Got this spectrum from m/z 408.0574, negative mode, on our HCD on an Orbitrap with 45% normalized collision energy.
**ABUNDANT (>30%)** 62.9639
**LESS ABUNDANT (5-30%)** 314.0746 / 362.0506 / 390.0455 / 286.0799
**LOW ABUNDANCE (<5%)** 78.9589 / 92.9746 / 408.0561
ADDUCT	[M-H]-
FORMULA	C14H15F3N3O6P
FRAGMENTS	390.0455 C14H12F3N3O5P-, 362.0506 C13H12F3N3O4P-, 314.0746 C13H11F3N3O3-, 286.0799 C12H11F3N3O2-, 62.9639 O2P-
DIAGNOSTIC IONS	78.9589 = metaphosphate
CLASS	Benzodiazines
SMILES	[nH]1c(=O)c(=O)n(CP(=O)(O)O)c2cc(N3CCOCC3)c(C(F)(F)F)cc12
NAME	Fanapanel
